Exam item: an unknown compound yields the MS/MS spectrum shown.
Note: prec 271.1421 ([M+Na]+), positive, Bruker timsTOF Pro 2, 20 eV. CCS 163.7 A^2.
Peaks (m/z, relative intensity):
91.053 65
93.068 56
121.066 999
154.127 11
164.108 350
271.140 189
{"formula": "C14H20N2O2", "smiles": "CC(Cc1ccc(O)cc1)NC(=O)N1CCCC1"}
